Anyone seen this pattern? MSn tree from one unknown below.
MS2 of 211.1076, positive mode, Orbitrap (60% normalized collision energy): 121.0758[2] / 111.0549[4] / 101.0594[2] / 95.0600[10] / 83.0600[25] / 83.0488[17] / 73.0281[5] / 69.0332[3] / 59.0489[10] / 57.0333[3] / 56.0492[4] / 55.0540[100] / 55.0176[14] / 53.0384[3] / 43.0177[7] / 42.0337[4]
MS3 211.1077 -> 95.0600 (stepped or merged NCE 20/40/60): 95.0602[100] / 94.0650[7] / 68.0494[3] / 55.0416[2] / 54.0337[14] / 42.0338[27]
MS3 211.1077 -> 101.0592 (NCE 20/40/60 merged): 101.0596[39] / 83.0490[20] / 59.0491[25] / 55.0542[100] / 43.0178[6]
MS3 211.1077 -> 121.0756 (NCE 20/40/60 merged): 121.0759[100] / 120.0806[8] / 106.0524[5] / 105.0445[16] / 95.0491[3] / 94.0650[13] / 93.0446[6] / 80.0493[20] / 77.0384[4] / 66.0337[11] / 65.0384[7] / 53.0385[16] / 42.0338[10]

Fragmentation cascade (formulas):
C10H15N2O3+ -(C5H8O3)-> C5H7N2+
C10H15N2O3+ -(C5H6N2O)-> C5H9O2+
C10H15N2O3+ -(C3H6O3)-> C7H9N2+
{"adduct": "[M+H]+", "formula": "C10H14N2O3", "smiles": "C1(C(=O)O)CCCOC1c1cnn(C)c1"}
